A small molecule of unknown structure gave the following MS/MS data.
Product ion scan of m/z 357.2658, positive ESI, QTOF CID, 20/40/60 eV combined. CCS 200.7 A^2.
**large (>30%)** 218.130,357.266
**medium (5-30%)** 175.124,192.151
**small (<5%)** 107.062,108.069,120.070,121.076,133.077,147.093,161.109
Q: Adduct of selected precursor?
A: [M+H]+
Q: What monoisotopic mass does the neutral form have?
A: 356.2576
Q: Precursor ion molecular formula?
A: C21H33N4O+
Q: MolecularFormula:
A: C21H32N4O
Q: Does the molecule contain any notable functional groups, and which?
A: aniline nitrogen; urea; pyridine; piperidine
Q: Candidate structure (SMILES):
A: O=C(NCC1CCN(c2ccncc2)CC1)NC1CC1C1CCCCC1
Q: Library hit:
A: 3-[(1R,2S)-2-cyclohexylcyclopropyl]-1-{[1-(pyridin-4-yl)piperidin-4-yl]methyl}urea
